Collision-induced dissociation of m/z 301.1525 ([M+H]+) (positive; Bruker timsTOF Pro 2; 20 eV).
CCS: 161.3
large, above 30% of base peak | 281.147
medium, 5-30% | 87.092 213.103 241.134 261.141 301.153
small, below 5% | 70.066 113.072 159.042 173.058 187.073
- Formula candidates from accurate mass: C15H19F3N2O (+0.9 ppm), C13H16N8O (+1.7 ppm), C12H20F4N2O2 (-2.9 ppm), C11H21N6O2P (-3.8 ppm), C14H27Cl2FO (+9.7 ppm); 29 CHNOPSFCl formulas within 10 ppm
- Write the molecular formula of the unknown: C15H19F3N2O
- Can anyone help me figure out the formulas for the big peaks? 281.147 C15H19F2N2O+, 241.134 C15H17N2O+, 213.103 C13H13N2O+
- Neutral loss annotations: FH (hydrogen fluoride) to 281.147
- Enter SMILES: CC(CC(=O)N1CCC(N)C1)c1ccccc1C(F)(F)F
